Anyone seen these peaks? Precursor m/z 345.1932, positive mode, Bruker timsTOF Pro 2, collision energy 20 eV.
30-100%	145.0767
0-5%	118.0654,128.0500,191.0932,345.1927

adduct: [M+H]+
precursor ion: C18H25N4O3+
formula: C18H24N4O3
rdbe: 9
smiles: O=C(CCCC1CCOCC1)Nc1ccc(-n2cc(CO)nn2)cc1
